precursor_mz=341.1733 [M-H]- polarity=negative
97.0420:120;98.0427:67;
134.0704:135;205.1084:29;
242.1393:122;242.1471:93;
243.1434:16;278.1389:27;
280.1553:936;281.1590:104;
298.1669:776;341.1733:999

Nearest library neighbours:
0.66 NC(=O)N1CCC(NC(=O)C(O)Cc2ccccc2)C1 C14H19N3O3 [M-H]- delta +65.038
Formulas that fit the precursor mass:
C19H25F3O2 (-0.3 ppm), C17H22N6O2 (+0.4 ppm), C14H31FN2O2S2 (-1.5 ppm), C15H32FO3PS (+3.5 ppm), C11H27ClN6O4 (+6.9 ppm); 42 CHNOPSFCl formulas within 10 ppm
What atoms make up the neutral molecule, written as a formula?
C17H22N6O2
Can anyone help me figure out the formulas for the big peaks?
134.0704 C7H8N3-; 97.0420 C4H5N2O-
Translate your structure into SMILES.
CCc1nc(C2(NC(=O)Nc3cnc(C4CC4)nc3)CCCC2)no1
Instrument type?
Bruker timsTOF Pro 2
Energy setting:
20 eV
CCS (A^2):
190.2
